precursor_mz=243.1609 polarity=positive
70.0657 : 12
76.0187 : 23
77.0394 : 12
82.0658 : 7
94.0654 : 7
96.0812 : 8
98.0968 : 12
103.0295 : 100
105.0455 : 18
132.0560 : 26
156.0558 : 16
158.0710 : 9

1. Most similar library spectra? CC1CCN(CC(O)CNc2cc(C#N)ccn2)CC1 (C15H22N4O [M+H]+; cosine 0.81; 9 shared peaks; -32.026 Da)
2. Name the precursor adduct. [M+H]+
3. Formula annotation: C14H18N4
4. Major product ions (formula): 156.0558 C9H6N3+, 132.0560 C7H6N3+, 105.0455 C6H5N2+, 103.0295 C6H3N2+, 98.0968 C6H12N+, 77.0394 C6H5+, 76.0187 C5H2N+, 70.0657 C4H8N+
5. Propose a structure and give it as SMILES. N1(C)C2CCC1CN(c1ccc(C#N)cn1)CC2
6. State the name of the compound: 6-{9-methyl-3,9-diazabicyclo[4.2.1]nonan-3-yl}pyridine-3-carbonitrile
7. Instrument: Bruker timsTOF Pro 2
8. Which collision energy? 60 eV
9. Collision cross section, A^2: 157.1
